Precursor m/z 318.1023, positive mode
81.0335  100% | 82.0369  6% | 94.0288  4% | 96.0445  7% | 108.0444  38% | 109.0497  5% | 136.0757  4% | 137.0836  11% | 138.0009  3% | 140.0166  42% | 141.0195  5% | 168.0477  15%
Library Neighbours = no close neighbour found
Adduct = [M+H]+
Formula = C14H15N5O2S
Rdbe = 10
Groups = thioether, pyridine, furan
Smiles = CCOc1ccc(CSc2nnnn2Cc2ccco2)nc1
Instrument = Bruker timsTOF Pro 2
Collision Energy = 40 eV
Ccs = 174.1
